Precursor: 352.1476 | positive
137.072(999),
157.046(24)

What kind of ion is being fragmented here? [M+H]+. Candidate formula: C17H19F2N3O3. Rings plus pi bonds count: 9. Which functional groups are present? amide, benzene ring, pyrazole. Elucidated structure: C1CCOc2cc(CNC(=O)CCc3ccc(OC(F)F)cc3)nn21. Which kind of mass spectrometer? Bruker timsTOF Pro 2. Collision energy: 40 eV. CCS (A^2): 170.3.
